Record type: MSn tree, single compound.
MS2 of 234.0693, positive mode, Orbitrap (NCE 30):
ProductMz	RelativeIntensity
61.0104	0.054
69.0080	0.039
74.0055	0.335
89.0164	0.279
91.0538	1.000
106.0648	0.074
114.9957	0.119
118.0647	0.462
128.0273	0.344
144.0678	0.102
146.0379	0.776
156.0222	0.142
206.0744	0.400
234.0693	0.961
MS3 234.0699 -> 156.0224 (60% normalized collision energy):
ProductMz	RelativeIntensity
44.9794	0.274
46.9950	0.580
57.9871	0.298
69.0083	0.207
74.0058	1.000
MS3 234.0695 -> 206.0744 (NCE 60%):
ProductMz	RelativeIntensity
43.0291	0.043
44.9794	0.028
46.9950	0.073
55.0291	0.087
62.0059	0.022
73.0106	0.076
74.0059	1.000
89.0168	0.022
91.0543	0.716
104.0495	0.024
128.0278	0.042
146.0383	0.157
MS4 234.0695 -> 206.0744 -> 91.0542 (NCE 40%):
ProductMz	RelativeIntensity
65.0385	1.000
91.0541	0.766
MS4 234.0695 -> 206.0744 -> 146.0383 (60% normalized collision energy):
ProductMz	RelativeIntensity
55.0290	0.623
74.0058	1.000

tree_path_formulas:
C11H12N3OS+ -(C6H6)-> C5H6N3OS+
C11H12N3OS+ -(CO)-> C10H12N3S+ -(C3H5N3S)-> C7H7+
ADDUCT: [M+H]+
FORMULA: C11H11N3OS
SMILES: CSc1nc(=O)c(Cc2ccccc2)n[nH]1
